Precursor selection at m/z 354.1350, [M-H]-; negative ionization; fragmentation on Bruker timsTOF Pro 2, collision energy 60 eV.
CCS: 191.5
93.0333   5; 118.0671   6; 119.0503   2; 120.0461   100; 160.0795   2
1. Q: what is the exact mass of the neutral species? 355.1420
2. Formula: C20H21NO5
3. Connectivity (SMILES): COc1ccc(CNC(=O)CC2OCCc3ccccc32)cc1C(=O)O
